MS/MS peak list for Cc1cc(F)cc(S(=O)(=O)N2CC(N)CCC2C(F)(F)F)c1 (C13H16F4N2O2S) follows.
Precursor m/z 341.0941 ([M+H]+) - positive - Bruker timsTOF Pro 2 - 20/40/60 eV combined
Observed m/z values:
83.029 17
109.045 100
137.051 3
150.053 4 C6H7F3N+
173.007 30 C7H6FO2S+
324.069 41 C13H14F4NO2S+
326.067 3
341.095 3 C13H17F4N2O2S+
CCS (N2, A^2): 170.7
